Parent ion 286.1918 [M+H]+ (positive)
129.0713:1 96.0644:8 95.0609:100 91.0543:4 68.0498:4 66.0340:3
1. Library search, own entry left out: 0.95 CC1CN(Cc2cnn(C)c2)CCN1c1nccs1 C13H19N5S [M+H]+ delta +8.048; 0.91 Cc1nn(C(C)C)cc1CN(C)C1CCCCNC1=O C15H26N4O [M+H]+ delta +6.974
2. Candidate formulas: C17H23N3O (+1.4 ppm), C16H28ClNO (-5.0 ppm), C11H25F2N3O3 (-6.6 ppm), C10H20FN9 (+6.9 ppm); 10 CHNOPSFCl formulas within 10 ppm
3. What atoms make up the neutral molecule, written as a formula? C17H23N3O
4. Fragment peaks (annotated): 95.0609 C5H7N2+; 91.0543 C7H7+; 68.0498 C4H6N+
5. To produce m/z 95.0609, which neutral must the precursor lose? C12H17NO
6. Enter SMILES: Cc1n[nH]cc1CNCC1CCCOC1c1ccccc1
7. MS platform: Bruker timsTOF Pro 2
8. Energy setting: 40 eV
9. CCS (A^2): 166.5
